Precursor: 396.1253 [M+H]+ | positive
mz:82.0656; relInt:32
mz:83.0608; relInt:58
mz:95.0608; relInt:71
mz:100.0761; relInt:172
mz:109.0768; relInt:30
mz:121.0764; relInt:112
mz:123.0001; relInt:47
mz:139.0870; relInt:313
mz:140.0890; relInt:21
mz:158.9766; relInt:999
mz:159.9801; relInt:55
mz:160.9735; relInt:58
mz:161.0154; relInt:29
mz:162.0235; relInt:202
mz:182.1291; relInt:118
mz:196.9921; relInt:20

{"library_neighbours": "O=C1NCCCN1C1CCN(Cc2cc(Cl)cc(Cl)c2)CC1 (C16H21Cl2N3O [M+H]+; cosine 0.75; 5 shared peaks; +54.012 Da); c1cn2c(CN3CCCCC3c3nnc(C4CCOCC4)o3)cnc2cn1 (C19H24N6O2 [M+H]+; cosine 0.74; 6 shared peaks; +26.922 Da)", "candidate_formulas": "C19H23Cl2N3O2 (+3.3 ppm), C21H19FN3O2P (-4.7 ppm), C14H21Cl2F2N7 (-5.9 ppm), C13H26N5O3PS2 (-8.7 ppm); 150 CHNOPSFCl formulas within 10 ppm", "formula": "C19H23Cl2N3O2", "diagnostic_ions": "100.0761 = methylene-morpholinium", "smiles": "Cc1cnn(CC2CN(C(=O)CCCc3ccc(Cl)c(Cl)c3)CCO2)c1", "name": "4-(3,4-dichlorophenyl)-1-{2-[(4-methyl-1H-pyrazol-1-yl)methyl]morpholin-4-yl}butan-1-one", "instrument": "Bruker timsTOF Pro 2", "collision_energy": "60 eV", "ccs": "179.6"}
